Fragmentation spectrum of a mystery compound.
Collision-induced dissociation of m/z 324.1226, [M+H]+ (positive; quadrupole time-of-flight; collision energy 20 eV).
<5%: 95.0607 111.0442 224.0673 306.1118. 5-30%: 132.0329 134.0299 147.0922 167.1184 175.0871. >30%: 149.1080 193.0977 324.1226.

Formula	C14H18ClN5O2
Smiles	Cc1n[nH]c(NC(=O)C2CCCOC2c2ccnn2C)c1Cl
